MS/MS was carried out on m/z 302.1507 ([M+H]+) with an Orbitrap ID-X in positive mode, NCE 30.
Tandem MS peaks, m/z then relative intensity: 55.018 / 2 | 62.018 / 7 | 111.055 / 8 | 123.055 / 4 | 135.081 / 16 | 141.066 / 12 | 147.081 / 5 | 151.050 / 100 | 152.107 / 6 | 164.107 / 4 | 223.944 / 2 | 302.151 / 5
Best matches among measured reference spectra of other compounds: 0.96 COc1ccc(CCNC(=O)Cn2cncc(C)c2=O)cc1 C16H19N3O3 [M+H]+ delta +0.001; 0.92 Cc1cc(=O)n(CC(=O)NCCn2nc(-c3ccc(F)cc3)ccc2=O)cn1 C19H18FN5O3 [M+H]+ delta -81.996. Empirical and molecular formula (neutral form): C16H19N3O3. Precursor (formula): C16H20N3O3+. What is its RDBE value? 9. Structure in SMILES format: COc1ccccc1CCNC(=O)Cn1cnc(C)cc1=O.
